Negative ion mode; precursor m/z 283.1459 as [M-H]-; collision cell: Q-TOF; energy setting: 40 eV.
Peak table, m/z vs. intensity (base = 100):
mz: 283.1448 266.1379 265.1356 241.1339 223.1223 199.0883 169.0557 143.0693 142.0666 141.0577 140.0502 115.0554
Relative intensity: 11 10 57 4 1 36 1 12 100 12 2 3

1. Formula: C17H20N2O2
2. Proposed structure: CC1(O)CCCN(C(=O)c2ccc(-c3ccccc3)[nH]2)C1
3. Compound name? 3-methyl-1-(5-phenyl-1H-pyrrole-2-carbonyl)piperidin-3-ol
